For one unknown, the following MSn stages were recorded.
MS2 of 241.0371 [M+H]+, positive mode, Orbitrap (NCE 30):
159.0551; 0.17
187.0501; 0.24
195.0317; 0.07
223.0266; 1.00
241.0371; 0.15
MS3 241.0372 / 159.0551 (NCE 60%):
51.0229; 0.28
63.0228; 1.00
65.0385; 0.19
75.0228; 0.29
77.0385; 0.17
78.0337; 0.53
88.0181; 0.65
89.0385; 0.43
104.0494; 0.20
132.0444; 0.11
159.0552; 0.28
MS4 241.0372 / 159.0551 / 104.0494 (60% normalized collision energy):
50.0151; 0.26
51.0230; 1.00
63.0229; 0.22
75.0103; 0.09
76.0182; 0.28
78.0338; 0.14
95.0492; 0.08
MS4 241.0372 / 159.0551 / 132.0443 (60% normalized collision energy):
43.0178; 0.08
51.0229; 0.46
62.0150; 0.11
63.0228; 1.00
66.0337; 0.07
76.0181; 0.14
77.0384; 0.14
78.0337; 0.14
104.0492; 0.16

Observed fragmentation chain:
C10H10ClN2O3+, minus CH3ClO2 gives C9H7N2O+, minus C2HNO gives C7H6N+
C10H10ClN2O3+, minus CH3ClO2 gives C9H7N2O+, minus CHN gives C8H6NO+
formula	C10H9ClN2O3
smiles	O=C(O)c1ccc(Cl)c(N2CCNC2=O)c1
